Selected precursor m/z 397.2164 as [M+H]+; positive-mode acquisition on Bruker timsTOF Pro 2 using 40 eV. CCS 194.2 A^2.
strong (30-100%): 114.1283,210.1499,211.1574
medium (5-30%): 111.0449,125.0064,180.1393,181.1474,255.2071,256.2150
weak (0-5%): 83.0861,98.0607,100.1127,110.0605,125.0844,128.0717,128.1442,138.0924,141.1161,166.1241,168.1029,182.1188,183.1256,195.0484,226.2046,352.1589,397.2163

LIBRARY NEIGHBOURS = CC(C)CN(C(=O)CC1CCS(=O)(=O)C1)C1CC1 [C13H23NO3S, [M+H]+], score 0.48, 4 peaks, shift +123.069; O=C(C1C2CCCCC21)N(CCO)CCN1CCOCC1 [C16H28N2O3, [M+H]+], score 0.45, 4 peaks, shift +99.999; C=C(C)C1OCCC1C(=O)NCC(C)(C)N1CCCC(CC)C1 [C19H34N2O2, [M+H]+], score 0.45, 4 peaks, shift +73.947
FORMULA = C20H32N2O4S
PRECURSOR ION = C20H33N2O4S+
FRAGMENTS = 211.1574 C12H21NO2+; 210.1499 C12H20NO2+; 181.1474 C11H19NO+; 125.0064 C6H5OS+; 114.1283 C7H16N+
SMILES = CC(C)CC(CNC(=O)C1(S(=O)(=O)c2ccccc2)CCOCC1)N(C)C
NAME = 4-(benzenesulfonyl)-N-[2-(dimethylamino)-4-methylpentyl]oxane-4-carboxamide
